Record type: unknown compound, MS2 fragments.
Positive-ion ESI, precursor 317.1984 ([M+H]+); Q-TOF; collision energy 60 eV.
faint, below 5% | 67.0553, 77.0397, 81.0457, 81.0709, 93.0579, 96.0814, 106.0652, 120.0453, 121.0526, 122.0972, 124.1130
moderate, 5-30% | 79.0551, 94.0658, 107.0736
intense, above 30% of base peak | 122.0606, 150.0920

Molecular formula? C17H24N4O2. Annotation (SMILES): CCn1c(C)cc(C(=O)NCC2CCOC2c2cn[nH]c2)c1C. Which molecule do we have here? 1-ethyl-2,5-dimethyl-N-{[(2S,3R)-2-(1H-pyrazol-4-yl)oxolan-3-yl]methyl}-1H-pyrrole-3-carboxamide.
